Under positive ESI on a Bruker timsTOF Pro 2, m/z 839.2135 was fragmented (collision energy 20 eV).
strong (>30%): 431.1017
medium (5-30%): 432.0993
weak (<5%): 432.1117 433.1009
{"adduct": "[2M+Na]+", "formula": "C19H22Cl2N4O2"}
